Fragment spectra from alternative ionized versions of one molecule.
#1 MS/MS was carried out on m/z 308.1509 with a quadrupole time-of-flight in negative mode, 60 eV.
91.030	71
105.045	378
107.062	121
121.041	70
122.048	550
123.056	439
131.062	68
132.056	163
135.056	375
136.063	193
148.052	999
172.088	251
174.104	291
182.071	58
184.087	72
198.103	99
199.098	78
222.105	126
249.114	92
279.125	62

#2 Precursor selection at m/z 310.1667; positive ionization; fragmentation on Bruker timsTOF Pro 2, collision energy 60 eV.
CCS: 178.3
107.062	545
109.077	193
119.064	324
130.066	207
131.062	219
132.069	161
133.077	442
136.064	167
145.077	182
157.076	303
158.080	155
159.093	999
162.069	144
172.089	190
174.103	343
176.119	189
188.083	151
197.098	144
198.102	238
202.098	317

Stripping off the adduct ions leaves 309.1582 from 308.1509 as [M-H]-, 309.1594 from 310.1667 as [M+H]+.
Q: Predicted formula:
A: C17H19N5O
Q: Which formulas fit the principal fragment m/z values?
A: from the [M+H]+ precursor, 174.103 C10H12N3+; 159.093 C10H11N2+; 157.076 C10H9N2+; 133.077 C8H9N2+; 107.062 C6H7N2+
Q: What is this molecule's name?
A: 6-{2-cyclopropyl-5H,6H,7H-cyclopenta[d]pyrimidin-4-yl}-2-methyl-5H,6H,7H-pyrrolo[3,4-d]pyrimidin-4-ol
Q: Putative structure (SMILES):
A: c1(C2CC2)nc2c(c(N3Cc4nc(C)nc(O)c4C3)n1)CCC2
